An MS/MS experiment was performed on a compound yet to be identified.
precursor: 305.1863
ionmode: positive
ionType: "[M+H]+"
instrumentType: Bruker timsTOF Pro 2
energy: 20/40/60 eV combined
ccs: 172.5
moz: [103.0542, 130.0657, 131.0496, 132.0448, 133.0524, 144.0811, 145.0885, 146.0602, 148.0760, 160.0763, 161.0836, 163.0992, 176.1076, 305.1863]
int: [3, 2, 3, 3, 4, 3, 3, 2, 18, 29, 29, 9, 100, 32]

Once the [M+H]+ adduct is accounted for, M = 305.1863 - 1.0073 = 304.1790 Da.
Accurate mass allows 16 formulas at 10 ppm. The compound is C17H24N2O3 (+1.1 ppm, 7 rings plus double bonds).
Here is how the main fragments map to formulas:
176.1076 C11H14NO+, loss of C6H11NO2
163.0992 C10H13NO+, loss of C7H12NO2
161.0836 C10H11NO+, loss of C7H14NO2
160.0763 C10H10NO+, loss of C7H15NO2
148.0760 C9H10NO+, loss of C8H15NO2
Pieces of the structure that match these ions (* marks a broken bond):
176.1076 *CN1CCCc2cccc(OC)c21
163.0992 *N1CCCc2cccc(OC)c21
161.0836 *N1CCCc2cccc(OC)c21
160.0763 *N1CCCc2cccc(OC)c21
Pretty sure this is COc1cccc2c1N(CC(=O)N1CCOC(C)C1)CCC2 - formula checks out as C17H24N2O3.
